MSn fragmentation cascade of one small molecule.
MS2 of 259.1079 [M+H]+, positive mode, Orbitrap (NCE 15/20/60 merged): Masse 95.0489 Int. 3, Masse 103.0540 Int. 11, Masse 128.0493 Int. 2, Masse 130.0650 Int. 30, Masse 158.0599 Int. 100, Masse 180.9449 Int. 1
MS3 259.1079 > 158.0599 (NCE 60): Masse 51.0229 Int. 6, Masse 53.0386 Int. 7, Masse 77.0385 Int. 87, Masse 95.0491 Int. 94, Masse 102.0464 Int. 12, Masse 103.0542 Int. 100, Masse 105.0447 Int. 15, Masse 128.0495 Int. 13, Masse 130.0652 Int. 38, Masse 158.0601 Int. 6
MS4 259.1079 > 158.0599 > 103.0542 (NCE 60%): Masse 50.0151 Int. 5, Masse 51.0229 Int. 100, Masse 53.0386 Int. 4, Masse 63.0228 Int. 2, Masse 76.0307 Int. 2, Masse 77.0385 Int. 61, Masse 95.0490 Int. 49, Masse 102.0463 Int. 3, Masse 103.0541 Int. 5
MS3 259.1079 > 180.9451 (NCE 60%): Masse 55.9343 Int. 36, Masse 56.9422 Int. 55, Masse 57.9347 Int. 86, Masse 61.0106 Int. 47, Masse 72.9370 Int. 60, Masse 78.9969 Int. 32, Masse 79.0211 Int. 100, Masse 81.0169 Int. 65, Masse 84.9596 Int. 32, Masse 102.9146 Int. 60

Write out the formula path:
C14H15N2O3+ -(C4H7NO2)-> C10H8NO+ -(C2HNO)-> C8H7+
FORMULA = C14H14N2O3
SMILES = Cn1cc(C(=O)NC2(C(=O)O)CC2)c2ccccc21
